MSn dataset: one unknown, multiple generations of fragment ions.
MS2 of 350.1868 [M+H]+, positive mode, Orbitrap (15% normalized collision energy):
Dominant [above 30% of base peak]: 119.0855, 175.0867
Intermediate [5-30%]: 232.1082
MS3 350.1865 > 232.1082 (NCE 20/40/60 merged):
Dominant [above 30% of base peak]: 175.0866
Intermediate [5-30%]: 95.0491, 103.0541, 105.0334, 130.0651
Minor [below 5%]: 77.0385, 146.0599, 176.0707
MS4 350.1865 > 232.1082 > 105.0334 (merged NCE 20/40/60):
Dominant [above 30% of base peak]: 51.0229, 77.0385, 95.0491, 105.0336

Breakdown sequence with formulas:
C21H24N3O2+ -(C9H10)-> C12H14N3O2+
1. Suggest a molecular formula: C21H23N3O2
2. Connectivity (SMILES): Cc1ccc(C(C)N(C)C(=O)NCc2cc(-c3ccccc3)on2)cc1
